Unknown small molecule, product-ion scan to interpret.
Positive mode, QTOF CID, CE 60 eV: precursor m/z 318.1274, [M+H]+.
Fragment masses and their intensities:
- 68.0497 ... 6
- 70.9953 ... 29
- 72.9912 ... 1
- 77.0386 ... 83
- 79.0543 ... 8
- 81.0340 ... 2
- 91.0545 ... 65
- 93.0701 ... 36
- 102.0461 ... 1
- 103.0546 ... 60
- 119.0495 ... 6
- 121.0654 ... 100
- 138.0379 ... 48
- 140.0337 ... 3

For [M+H]+ the neutral molecule weighs 318.1274 - 1.0073 = 317.1201.
Considering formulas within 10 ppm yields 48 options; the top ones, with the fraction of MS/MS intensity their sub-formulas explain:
C16H19N3O2S +1.0 ppm, 99%
C9H19N9S2 -1.1 ppm, 99%
C13H20FN3O3S -2.6 ppm, 100%
C14H24NO3PS -4.2 ppm, 100%
C13H17F2N3O4 +4.4 ppm, 100%
Fragment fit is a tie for C16H19N3O2S and C13H17F2N3O4. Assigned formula C16H19N3O2S (+1.0 ppm, RDBE 9).
Annotated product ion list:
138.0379 C7H8NS+, loss of C9H12N2O2
121.0654 C8H9O+, loss of C8H11N3OS
119.0495 C8H7O+, loss of C8H13N3OS
103.0546 C8H7+, loss of C8H13N3O2S
93.0701 C7H9+, loss of C9H11N3O2S
91.0545 C7H7+, loss of C9H13N3O2S
79.0543 C6H7+, loss of C10H13N3O2S
77.0386 C6H5+, loss of C10H15N3O2S
68.0497 C4H6N+, loss of C12H14N2O2S
Which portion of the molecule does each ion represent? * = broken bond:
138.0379 *Cc1csc(C2CC2)n1
121.0654 *C1CCCc2occc21
119.0495 *C1CCCc2occc21
Verdict: 3-[(2-cyclopropyl-1,3-thiazol-4-yl)methyl]-1-(4,5,6,7-tetrahydro-1-benzofuran-4-yl)urea, formula C16H19N3O2S, SMILES s1cc(CNC(=O)NC2CCCc3occc32)nc1C1CC1.
